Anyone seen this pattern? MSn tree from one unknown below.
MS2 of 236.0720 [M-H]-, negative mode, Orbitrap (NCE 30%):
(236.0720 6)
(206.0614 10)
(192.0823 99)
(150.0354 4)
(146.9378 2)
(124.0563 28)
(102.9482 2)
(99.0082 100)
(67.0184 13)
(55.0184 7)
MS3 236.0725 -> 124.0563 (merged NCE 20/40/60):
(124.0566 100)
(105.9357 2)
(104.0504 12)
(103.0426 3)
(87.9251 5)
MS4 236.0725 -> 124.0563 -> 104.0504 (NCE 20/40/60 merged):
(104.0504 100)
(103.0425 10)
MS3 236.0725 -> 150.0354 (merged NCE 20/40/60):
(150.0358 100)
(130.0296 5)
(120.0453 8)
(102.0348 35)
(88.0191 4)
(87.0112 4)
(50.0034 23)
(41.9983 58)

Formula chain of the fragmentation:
C12H11FNO3- -(C5H4O3)-> C7H7FN- -(FH)-> C7H6N-
From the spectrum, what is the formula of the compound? C12H12FNO3
Annotated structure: Cc1ccc(N2CC(C(=O)O)CC2=O)cc1F
